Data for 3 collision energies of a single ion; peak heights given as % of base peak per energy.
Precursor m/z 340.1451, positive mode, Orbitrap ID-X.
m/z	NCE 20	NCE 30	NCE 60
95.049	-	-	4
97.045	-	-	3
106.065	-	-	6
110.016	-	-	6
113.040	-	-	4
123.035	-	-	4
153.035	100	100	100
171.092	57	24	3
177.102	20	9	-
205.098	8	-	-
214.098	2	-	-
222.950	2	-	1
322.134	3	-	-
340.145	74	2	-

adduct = [M+H]+
fragments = 171.092 C11H11N2+; 153.035 C8H6FO2+
formula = C19H18FN3O2
smiles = COc1ccc(C(=O)NCCc2ccn(-c3ccccc3)n2)c(F)c1
